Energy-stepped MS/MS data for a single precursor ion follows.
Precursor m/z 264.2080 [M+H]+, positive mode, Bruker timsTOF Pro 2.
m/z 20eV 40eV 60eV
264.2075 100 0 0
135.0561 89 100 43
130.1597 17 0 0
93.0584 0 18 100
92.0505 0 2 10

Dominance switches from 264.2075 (C15H26N3O+) to 93.0584 (C6H7N+) across the collision energy range.
For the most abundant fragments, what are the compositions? 135.0561 C7H7N2O+; 130.1597 C8H20N+; 93.0584 C6H7N+; 92.0505 C6H6N+
Determine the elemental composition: C15H25N3O
Give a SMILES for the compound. CC(C)CN(CC(C)C)C(=O)NCc1cccnc1
